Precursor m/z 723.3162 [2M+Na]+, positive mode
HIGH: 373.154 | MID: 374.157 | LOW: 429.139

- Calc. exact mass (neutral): 350.1630
- Elemental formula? C21H22N2O3
- MS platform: Bruker timsTOF Pro 2
- Collision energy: 60 eV
- Collision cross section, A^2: 265.8
